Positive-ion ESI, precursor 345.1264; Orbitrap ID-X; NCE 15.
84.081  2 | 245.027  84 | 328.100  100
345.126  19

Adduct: [M+H]+
Formula: C18H20N2O3S
Fragments: 328.100 C18H18NO3S+, 245.027 C13H9O3S+
Smiles: C(NC(=O)c1ccc(-c2ccc3c(c2)OCCO3)s1)C(N)C1CC1
